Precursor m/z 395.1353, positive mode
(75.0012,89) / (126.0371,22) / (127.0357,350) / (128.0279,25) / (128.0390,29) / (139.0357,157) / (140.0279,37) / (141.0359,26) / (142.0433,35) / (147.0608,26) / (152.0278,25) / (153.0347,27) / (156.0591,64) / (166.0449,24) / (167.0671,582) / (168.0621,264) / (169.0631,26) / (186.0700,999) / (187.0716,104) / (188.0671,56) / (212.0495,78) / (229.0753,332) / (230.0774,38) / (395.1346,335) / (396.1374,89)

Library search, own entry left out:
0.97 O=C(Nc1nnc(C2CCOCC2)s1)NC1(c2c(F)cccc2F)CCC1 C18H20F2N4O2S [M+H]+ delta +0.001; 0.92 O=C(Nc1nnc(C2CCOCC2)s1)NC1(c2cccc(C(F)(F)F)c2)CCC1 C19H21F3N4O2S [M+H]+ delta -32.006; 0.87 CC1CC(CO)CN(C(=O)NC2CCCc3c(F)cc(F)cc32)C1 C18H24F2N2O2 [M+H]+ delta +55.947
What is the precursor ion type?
[M+H]+
Elemental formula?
C18H20F2N4O2S
PRECURSOR_FORMULA:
C18H21F2N4O2S+
Label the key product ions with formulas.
229.0753 C8H13N4O2S+, 186.0700 C7H12N3OS+, 168.0621 C9H8F2N+, 167.0671 C10H9F2+, 127.0357 C7H5F2+
Connectivity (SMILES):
c1cc(F)cc(F)c1C1(NC(=O)Nc2nnc(C3CCOCC3)s2)CCC1
Which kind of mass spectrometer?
Bruker timsTOF Pro 2
CE:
stepped 20/40/60 eV
Collision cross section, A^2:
194.5
